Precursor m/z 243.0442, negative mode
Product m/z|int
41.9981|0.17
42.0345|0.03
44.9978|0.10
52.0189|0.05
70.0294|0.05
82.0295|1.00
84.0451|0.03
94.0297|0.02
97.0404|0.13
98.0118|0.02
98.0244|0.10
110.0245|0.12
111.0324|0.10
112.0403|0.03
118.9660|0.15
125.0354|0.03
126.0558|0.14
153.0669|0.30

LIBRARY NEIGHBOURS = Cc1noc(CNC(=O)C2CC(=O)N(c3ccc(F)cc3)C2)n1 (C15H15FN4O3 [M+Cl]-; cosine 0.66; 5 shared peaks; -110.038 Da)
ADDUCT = [M-H]-
NEUTRAL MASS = 244.0518
CANDIDATE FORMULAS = C9H12N2O4S (-1.2 ppm), C12H8F4O (+1.4 ppm), C9H9F5O2 (-3.3 ppm), C10H13FN2S2 (+4.3 ppm); 14 CHNOPSFCl formulas within 5 ppm
FORMULA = C9H12N2O4S
FRAGMENTS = 153.0669 C7H9N2O2-, 82.0295 C4H4NO-, 41.9981 CNO-
RDBE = 5
CLASS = Amino acids, peptides, and analogues
SMILES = O=C1CCC(C(=O)N2CSCC2C(=O)O)N1
NAME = Pidotimod
INSTRUMENT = Orbitrap ID-X
COLLISION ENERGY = NCE 60
